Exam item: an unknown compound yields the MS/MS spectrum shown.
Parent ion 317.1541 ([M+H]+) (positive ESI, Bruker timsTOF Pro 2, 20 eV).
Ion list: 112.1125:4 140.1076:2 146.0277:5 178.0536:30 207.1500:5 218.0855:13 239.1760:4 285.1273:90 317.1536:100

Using [M+H]+, the arithmetic 317.1541 - 1.0073 gives 316.1468 Da for M.
Taking C14H24N2O4S from the 44 candidates at 10 ppm (+3.6 ppm error, RDBE 4).
The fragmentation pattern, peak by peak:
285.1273 C13H21N2O3S+, loss of methanol (CH4O)
239.1760 C13H23N2O2+, loss of CH2O2S
207.1500 C12H19N2O+, loss of C2H6O3S
178.0536 C6H12NO3S+, loss of C8H13NO
146.0277 C5H8NO2S+, loss of C9H17NO2
112.1125 C7H14N+, loss of C7H11NO4S
Suggested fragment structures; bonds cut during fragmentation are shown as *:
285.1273 *C1CC(C(=O)N2CC3CCCC3C2)N(S(C)(=O)=O)C1
239.1760 *N1CC(OC)CC1C(=O)N1CC2CCCC2C1
207.1500 *C1CC(C(=O)N2CC3CCCC3C2)N(*)C1
178.0536 *C1CC(OC)CN1S(C)(=O)=O
Pretty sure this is COC1CC(C(=O)N2CC3CCCC3C2)N(S(C)(=O)=O)C1 - formula checks out as C14H24N2O4S.
